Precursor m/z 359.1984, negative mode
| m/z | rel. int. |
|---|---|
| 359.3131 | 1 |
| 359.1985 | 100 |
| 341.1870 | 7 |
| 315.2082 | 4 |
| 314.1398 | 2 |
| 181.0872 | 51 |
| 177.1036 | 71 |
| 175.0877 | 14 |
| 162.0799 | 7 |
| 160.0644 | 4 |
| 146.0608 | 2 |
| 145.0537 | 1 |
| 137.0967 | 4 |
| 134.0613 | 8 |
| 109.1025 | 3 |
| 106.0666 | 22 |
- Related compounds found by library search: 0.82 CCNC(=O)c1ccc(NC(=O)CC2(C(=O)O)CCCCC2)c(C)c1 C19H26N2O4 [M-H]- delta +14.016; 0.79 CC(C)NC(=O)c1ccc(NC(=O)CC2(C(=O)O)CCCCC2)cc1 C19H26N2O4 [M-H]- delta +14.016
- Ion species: [M-H]-
- Formula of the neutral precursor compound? C20H28N2O4
- SMILES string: Cc1ccc(NC(=O)CC2(C(=O)O)CCCCCC2)c(C(=O)N(C)C)c1
- MS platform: Bruker timsTOF Pro 2
- CE: stepped 20/40/60 eV
- Collision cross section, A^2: 190.0
